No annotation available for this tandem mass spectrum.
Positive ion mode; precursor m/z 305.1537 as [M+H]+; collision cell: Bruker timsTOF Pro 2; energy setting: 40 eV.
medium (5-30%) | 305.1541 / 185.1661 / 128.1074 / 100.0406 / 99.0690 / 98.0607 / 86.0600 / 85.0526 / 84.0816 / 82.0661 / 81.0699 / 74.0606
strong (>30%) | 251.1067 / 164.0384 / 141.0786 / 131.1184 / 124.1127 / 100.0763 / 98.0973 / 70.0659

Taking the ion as [M+H]+, the neutral mass is 305.1537 - 1.0073 = 304.1464 Da.
formula_candidates=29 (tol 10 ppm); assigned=C13H24N2O4S; error=+2.5 ppm; rdbe=3
Candidate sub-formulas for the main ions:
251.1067 C9H19N2O4S+, loss of C4H6
164.0384 C5H10NO3S+, loss of C8H15NO
131.1184 C6H15N2O+, loss of C7H10O3S
124.1127 C8H14N+, loss of C5H11NO4S
100.0763 C5H10NO+, loss of C8H15NO3S; methylene-morpholinium
98.0973 C6H12N+, loss of C7H13NO4S
70.0659 C4H8N+, loss of C9H17NO4S
Result: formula C13H24N2O4S, SMILES CN(CC1CC1)CC1CN(C(=O)CS(C)(=O)=O)CCO1
